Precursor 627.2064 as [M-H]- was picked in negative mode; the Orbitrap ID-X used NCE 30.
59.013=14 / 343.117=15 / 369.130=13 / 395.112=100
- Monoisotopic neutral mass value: 628.2156
- Formula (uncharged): C32H36O13
- Formula, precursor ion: C32H35O13-
- Fingerprint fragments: 59.013 = acetate or sugar cross-ring ion
- What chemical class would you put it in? Phenylpropanoids and polyketides / Macrolides and analogues
- npclassifier: Terpenoids / Monoterpenoids
- Groups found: lactone, phenol, alcohol, glycoside, benzene ring
- Deduced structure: CC=C1C(OC2OC(CO)C(O)C(O)C2O)OC=C2C(=O)OCCc3ccc(O)c(c3)Oc3ccc(cc3)CCOC(=O)CC21
